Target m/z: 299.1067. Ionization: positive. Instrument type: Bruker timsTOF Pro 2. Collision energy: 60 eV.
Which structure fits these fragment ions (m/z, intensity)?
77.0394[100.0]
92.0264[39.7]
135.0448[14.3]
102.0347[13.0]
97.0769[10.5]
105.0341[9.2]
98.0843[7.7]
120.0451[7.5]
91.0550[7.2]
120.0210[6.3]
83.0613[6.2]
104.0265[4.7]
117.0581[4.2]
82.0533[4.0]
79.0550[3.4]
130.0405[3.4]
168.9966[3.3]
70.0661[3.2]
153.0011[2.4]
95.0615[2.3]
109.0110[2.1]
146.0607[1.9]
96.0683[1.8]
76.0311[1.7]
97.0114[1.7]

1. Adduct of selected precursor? [M+H]+
2. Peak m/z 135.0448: C8H7O2+
3. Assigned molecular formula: C13H18N2O4S
4. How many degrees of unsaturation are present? 6
5. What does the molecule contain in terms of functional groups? ester, methoxy, tertiary amine, sulfonamide, benzene ring, piperazine
6. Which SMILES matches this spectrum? COC(=O)c1ccccc1S(=O)(=O)N1CCN(C)CC1
7. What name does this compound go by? methyl 2-[(4-methylpiperazin-1-yl)sulfonyl]benzoate
